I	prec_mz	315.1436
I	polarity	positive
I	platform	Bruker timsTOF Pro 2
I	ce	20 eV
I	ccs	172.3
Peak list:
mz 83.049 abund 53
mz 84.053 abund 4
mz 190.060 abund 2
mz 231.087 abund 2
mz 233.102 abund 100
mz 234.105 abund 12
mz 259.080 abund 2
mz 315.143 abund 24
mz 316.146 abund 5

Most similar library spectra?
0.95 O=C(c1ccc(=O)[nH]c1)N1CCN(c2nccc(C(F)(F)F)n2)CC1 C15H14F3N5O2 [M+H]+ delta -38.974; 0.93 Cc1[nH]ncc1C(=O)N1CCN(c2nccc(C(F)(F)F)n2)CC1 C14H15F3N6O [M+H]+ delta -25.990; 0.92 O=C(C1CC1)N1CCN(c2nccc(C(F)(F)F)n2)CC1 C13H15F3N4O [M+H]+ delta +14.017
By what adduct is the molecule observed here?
[M+H]+
Molecular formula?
C14H17F3N4O
Total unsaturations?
7
Elucidated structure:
CC1CC1C(=O)N1CCN(c2nccc(C(F)(F)F)n2)CC1
